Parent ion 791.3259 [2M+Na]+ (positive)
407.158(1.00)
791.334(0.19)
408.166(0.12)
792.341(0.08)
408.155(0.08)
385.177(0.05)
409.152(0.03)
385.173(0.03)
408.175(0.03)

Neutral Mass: 384.1685
Formula: C21H24N2O5
Fragments: 407.158 C21H24N2NaO5+
Instrument: Bruker timsTOF Pro 2
Collision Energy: 20 eV
Ccs: 266.4
